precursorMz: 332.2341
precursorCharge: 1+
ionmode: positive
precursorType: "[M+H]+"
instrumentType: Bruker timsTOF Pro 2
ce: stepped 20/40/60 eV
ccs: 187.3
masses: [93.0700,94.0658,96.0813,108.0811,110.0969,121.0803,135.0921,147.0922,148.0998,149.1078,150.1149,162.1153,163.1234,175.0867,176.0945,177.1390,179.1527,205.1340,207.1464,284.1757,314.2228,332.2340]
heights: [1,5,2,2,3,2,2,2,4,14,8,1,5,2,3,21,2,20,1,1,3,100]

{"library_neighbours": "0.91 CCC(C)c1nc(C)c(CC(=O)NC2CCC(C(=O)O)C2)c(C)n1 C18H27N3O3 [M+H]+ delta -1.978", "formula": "C19H29N3O2", "fragments": "205.1340 C12H17N2O+; 177.1390 C11H17N2+; 163.1234 C10H15N2+; 150.1149 C9H14N2+; 149.1078 C9H13N2+", "rdbe": "7", "smiles": "CCC(C)c1nc(C)c(CC(=O)N2CCC3CCC(O)C32)c(C)n1"}
